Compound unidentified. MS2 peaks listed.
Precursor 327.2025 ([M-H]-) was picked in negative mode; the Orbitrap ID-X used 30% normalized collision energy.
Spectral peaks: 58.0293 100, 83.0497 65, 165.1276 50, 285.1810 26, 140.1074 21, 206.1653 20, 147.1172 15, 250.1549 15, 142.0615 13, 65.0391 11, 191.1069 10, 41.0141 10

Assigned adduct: [M-H]-. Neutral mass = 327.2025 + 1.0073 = 328.2098 Da.
We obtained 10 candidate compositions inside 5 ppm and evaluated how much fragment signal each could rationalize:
C9H29N8O3P -0.8 ppm, 72%
C13H30F2N4OS -3.2 ppm, 63%
C13H27F3N4O2 +3.6 ppm, 55%
C15H28N4O4 -3.9 ppm, 100%
C11H24N10O2 +4.3 ppm, 80%
In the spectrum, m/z 206.1653 is attributed to C12H20N3- from C15H28N4O4, which C11H24N10O2 cannot reproduce.
Assigned: C15H28N4O4; ppm error -3.9; rings + double bonds 4.
Explained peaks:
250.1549 C13H20N3O2-, loss of C2H7NO2
206.1653 C12H20N3-, loss of C3H7NO4
191.1069 C12H15O2-, loss of C3H12N4O2
165.1276 C11H17O-, loss of C4H10N4O3
142.0615 C5H8N3O2-, loss of C10H19NO2
140.1074 C8H14NO-, loss of C7H13N3O3
83.0497 C5H7O-, loss of C10H20N4O3
58.0293 C2H4NO-, loss of C13H23N3O3
41.0141 CHN2-, loss of C14H26N2O4
Identification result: Peramivir (C15H28N4O4) with SMILES CCC(CC)C(NC(C)=O)C1C(N=C(N)N)CC(C(=O)O)C1O.
